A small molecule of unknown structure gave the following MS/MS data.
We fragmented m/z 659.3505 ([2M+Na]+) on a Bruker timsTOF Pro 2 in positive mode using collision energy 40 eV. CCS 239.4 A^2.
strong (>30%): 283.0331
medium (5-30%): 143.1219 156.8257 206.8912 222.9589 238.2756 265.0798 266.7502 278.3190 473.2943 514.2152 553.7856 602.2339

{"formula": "C15H22N6O2", "smiles": "C1(COC(C)C)CN(c2ncnc(-n3cccn3)c2N)CCO1"}
